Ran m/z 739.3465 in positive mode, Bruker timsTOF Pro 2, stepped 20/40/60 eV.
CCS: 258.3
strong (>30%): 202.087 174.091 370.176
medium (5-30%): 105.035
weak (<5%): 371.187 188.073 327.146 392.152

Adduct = [2M+H]+
Precursor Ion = C40H47N6O8+
Formula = C20H23N3O4
Rdbe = 11
Groups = amide; benzene ring; piperidine; pyrrolidine
Smiles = C(=O)(c1ccccc1)N1CCCC1C(=O)N1CCC(c2cc(O)no2)CC1
